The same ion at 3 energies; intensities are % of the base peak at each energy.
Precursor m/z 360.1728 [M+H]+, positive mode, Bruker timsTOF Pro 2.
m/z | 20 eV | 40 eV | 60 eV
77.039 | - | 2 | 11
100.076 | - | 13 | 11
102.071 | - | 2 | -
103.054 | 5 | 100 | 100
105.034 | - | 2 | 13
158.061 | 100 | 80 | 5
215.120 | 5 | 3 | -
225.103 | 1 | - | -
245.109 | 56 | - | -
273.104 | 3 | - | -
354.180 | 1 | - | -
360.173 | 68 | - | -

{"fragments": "245.109 C14H14FN2O+, 158.061 C7H9FNO2+, 105.034 C7H5O+, 100.076 C5H10NO+, 77.039 C6H5+", "formula": "C19H22FN3O3", "smiles": "O=C(C1CC(F)CN1Cc1ncc(-c2ccccc2)o1)N1CCOCC1"}
